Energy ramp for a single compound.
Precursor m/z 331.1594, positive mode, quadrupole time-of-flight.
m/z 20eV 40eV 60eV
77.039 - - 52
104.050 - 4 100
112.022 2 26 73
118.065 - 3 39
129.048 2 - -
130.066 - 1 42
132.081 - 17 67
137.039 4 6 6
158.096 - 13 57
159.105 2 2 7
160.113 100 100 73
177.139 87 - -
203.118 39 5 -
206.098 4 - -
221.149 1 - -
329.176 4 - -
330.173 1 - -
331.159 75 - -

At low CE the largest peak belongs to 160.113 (C11H14N+); by high CE, 104.050 (C7H6N+) is largest.
Adduct	[M+H]+
Fragments	203.118 C12H15N2O+, 177.139 C11H17N2+, 160.113 C11H14N+, 158.096 C11H12N+, 132.081 C9H10N+, 130.066 C9H8N+, 118.065 C8H8N+, 112.022 C5H6NS+
Formula	C17H22N4OS
Smiles	Cc1ncc(CNC(=O)NC2CCCN(c3ccccc3)C2)s1
